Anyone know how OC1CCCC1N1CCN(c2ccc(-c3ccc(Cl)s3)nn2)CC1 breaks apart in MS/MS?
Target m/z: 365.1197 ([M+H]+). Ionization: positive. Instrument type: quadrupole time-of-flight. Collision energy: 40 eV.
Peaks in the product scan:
minor [≤ 5 %]: 110.097 [C7H12N+]; 194.979 [C8H4ClN2S+]; 196.993 [C8H6ClN2S+]; 266.051 [C12H13ClN3S+]. intermediate [5–30 %]: 128.108 [C7H14NO+]. dominant [> 30 %]: 238.021 [C10H9ClN3S+]; 264.036 [C12H11ClN3S+].
